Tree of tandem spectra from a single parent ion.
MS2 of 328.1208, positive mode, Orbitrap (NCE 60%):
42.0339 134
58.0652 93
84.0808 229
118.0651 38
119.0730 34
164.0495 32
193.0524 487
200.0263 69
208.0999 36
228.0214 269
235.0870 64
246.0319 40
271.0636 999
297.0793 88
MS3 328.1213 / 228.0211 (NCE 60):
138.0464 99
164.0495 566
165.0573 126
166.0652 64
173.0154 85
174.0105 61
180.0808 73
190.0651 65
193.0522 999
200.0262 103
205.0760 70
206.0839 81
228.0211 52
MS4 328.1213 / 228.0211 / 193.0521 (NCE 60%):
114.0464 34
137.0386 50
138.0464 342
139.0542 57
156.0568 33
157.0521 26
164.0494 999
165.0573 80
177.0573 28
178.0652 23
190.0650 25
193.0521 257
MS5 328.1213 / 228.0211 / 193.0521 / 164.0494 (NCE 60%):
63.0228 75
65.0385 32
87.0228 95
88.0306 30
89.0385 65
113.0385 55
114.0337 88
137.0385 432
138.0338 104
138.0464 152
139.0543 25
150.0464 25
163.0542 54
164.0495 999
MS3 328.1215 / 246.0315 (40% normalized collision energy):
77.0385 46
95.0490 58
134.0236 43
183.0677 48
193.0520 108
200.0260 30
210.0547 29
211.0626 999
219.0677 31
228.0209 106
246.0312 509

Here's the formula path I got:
C18H19ClN3O+, minus C5H12N2 gives C13H7ClNO+, minus Cl gives C13H7NO+, minus CHO gives C12H6N+
{"adduct": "[M+H]+", "formula": "C18H18ClN3O", "class": "Organoheterocyclic compounds > Benzoxazepines > Dibenzoxazepines", "smiles": "CN1CCN(C2=Nc3ccccc3Oc3ccc(Cl)cc32)CC1", "name": "loxapine"}
